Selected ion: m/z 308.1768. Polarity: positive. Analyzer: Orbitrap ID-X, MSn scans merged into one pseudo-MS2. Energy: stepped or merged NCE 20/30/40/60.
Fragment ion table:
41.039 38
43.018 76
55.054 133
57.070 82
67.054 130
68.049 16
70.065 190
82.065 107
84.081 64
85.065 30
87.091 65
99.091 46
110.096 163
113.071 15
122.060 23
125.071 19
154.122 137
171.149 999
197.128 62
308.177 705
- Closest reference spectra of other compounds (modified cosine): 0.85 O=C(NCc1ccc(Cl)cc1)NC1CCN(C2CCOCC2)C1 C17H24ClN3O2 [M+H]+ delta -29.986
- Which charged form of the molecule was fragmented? [M+H]+
- Which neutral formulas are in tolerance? C16H22FN3O2 (-0.3 ppm), C9H22FN9S (-2.5 ppm), C18H26ClNO (-2.5 ppm), C11H22F5N3O (+4.0 ppm); 9 CHNOPSFCl formulas within 5 ppm
- Elemental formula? C16H22FN3O2
- Which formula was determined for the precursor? C16H23FN3O2+
- Annotated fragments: 171.149 C9H19N2O+; 110.096 C7H12N+; 70.065 C4H8N+
- Can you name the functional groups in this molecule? tertiary amine; urea; benzene ring; pyrrolidine; aryl fluoride
- Tentative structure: O=C(Nc1ccccc1F)NC1CCN(C2CCOCC2)C1
